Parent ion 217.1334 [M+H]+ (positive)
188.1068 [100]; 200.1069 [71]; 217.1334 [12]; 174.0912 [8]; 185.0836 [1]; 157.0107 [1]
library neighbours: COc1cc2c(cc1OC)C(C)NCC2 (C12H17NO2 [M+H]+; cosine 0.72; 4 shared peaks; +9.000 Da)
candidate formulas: C13H16N2O (-0.6 ppm)
formula: C13H16N2O
fragments: 200.1069 C13H14NO+; 188.1068 C12H14NO+; 174.0912 C11H12NO+
class: Harmala alkaloids
smiles: COc1ccc2c3c([nH]c2c1)C(C)NCC3
name: Tetrahydroharmine
main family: Malpighiaceae
instrument: Orbitrap ID-X
collision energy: NCE 15/20 merged
